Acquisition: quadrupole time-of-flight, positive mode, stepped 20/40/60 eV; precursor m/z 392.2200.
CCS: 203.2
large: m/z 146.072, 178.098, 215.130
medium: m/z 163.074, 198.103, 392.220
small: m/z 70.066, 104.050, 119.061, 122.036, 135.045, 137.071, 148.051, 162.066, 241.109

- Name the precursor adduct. [M+H]+
- Neutral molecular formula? C21H25N7O
- In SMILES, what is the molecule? CC(C)(C)c1ncc(NC(=O)N2CCCC2c2nc(-c3ccccc3)n[nH]2)cn1
